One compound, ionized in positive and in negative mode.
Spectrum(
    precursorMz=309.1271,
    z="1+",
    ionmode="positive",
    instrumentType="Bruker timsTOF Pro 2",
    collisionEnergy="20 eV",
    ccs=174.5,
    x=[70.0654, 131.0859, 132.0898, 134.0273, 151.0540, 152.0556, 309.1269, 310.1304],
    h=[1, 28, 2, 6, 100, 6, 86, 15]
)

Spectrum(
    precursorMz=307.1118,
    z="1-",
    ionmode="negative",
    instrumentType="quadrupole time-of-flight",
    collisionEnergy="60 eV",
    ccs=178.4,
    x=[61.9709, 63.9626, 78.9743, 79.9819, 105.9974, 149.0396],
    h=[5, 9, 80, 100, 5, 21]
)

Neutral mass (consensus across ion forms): 308.1198 from 309.1271 as [M+H]+, 308.1191 from 307.1118 as [M-H]-
FORMULA	C15H20N2O3S
FRAGMENTS	from the [M-H]- precursor, 105.9974 C2H4NO2S-; 79.9819 H2NO2S-; 78.9743 HNO2S-; 63.9626 O2S-; 61.9709 NOS-
SMILES	c12ccc(CC(=O)N3CCC(S(N)(=O)=O)C3)cc1CCC2
